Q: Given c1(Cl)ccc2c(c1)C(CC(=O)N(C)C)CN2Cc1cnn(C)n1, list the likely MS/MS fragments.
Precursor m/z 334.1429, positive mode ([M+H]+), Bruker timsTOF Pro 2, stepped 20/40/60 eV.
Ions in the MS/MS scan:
**+++ [above 30% of base peak]** 334.143 [C16H21ClN5O+]; 247.076 [C12H12ClN4+]; 96.056 [C4H6N3+]
**++ [5-30%]** 289.085 [C14H14ClN4O+]; 164.027 [C9H7ClN+]; 87.069
**+ [below 5%]** 225.114 [C12H18ClN2+]; 88.076 [C4H10NO+]
Collision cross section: 177.2
